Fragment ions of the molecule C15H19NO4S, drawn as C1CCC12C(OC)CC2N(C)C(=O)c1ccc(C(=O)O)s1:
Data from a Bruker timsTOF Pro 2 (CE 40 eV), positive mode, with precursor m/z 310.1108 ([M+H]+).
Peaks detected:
strong (>30%): 154.9803
medium (5-30%): 110.9905 91.0545 77.0387
weak (<5%): 124.1117 93.0704 82.9950
